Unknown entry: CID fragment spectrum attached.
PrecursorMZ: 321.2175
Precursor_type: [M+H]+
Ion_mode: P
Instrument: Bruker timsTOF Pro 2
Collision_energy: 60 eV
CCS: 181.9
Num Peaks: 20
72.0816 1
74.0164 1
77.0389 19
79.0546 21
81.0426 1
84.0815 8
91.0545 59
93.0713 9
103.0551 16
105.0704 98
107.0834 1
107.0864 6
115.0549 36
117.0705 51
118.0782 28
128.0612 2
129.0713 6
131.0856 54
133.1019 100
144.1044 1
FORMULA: C18H28N2O3
GROUPS: amide, methoxy, benzene ring
SMILES: COCC(=O)NC(C(=O)NC(C)c1cccc(C)c1C)C(C)C
NAME: (2S)-N-[1-(2,3-dimethylphenyl)ethyl]-2-(2-methoxyacetamido)-3-methylbutanamide
